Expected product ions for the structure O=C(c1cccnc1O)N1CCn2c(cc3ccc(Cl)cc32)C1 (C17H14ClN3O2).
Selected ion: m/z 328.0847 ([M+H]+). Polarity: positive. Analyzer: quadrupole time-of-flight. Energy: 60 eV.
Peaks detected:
66.034(12%);67.018(4%);94.029(98%);121.040(6%);
122.024(100%);142.066(7%);143.073(5%);154.066(10%);
155.073(11%);164.027(6%);171.092(10%);177.035(3%);
178.042(6%);190.043(2%);205.053(28%)
CCS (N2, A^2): 172.7
